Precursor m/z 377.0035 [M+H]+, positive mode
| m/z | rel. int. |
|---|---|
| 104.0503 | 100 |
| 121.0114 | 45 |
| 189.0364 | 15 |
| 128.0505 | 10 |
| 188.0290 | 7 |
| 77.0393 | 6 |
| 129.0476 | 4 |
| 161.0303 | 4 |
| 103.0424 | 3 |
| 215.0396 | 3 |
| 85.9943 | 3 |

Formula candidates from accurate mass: C13H8Cl2F6N2 (-1.7 ppm), C16H10Cl2N4OS (+2.6 ppm), C16H15Cl2FOS2 (+9.8 ppm); 196 CHNOPSFCl formulas within 10 ppm. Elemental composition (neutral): C16H10Cl2N4OS. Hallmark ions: 77.0393 = phenyl. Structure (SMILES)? Clc1ccc(OCc2nn3c(-c4ccccc4)nnc3s2)c(Cl)c1. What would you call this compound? 6-[(2,4-dichlorophenoxy)methyl]-3-phenyl-[1,2,4]triazolo[3,4-b][1,3,4]thiadiazole. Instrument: Bruker timsTOF Pro 2. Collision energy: 60 eV. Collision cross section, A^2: 186.9.
